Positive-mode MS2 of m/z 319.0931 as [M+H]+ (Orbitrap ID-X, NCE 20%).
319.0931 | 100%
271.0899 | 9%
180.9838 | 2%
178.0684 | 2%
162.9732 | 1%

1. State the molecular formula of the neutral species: C16H18N2OS2
2. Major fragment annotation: 271.0899 C15H15N2OS+
3. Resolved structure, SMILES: CSc1nc2c(c(=O)n1-c1cc(C)cc(C)c1)SC(C)C2
